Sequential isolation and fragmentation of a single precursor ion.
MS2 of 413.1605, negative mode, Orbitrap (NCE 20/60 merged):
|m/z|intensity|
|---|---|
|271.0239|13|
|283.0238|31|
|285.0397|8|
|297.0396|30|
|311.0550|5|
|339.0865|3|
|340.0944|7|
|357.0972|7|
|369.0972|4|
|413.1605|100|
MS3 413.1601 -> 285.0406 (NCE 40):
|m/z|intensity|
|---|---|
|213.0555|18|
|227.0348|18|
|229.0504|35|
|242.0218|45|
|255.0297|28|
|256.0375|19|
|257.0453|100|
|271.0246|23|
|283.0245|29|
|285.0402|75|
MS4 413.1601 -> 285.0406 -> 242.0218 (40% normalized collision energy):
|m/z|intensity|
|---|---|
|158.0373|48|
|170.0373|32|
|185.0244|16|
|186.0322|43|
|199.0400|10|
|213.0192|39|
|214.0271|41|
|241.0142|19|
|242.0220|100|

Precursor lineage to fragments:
C23H25O7- -(C8H16O)-> C15H9O6- -(C2H3O)-> C13H6O5-
So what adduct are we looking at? [M-H]-. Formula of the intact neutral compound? C23H26O7. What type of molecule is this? Organoheterocyclic compounds / Benzopyrans. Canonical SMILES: CC(C)=CCc1c(O)cc2oc3cc(O)c(O)c(CCC(C)(C)O)c3c(=O)c2c1O. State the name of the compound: Garcinone C.
